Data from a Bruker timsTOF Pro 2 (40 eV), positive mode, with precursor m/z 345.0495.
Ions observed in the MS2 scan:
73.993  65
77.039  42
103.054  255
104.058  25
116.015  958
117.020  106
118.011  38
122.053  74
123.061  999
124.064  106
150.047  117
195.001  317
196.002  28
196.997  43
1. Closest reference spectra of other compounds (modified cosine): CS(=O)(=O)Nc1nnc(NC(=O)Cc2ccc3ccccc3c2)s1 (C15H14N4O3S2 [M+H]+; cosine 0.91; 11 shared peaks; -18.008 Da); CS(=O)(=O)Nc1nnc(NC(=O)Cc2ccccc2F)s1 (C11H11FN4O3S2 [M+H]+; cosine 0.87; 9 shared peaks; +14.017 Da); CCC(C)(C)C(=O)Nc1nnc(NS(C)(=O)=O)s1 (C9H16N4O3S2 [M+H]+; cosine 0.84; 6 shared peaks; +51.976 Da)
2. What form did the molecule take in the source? [M+H]+
3. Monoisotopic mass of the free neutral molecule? 344.0413
4. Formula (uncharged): C12H13FN4O3S2
5. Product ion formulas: 195.001 C3H7N4O2S2+; 123.061 C8H8F+; 122.053 C8H7F+; 103.054 C8H7+; 77.039 C6H5+
6. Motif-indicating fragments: 77.039 = phenyl
7. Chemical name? 2-(2-fluorophenyl)-N-(5-methanesulfonamido-1,3,4-thiadiazol-2-yl)propanamide
8. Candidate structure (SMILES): CC(C(=O)Nc1nnc(NS(C)(=O)=O)s1)c1ccccc1F
